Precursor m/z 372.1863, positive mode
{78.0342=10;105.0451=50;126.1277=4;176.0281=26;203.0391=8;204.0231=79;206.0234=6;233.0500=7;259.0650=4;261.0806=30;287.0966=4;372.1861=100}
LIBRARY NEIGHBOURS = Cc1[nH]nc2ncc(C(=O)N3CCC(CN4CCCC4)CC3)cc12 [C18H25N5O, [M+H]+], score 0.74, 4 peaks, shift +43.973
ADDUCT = [M+H]+
FORMULA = C19H25N5OS
GROUPS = amide; tertiary amine; pyridine; thiazole
SMILES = C1CN(CC2CCC2)CCN(C(=O)c2csc(Nc3ccccn3)n2)C1
INSTRUMENT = Bruker timsTOF Pro 2
COLLISION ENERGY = 20/40/60 eV combined
CCS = 188.6
